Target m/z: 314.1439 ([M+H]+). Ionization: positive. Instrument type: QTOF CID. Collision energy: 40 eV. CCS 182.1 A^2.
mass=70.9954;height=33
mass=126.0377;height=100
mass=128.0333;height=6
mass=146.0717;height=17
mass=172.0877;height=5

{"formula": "C16H19N5S", "fragments": "172.0877 C10H10N3+; 146.0717 C8H8N3+; 126.0377 C6H8NS+", "smiles": "CCc1nc(CN2CCN(c3cc(C#N)ccn3)CC2)cs1", "name": "2-{4-[(2-ethyl-1,3-thiazol-4-yl)methyl]piperazin-1-yl}pyridine-4-carbonitrile"}
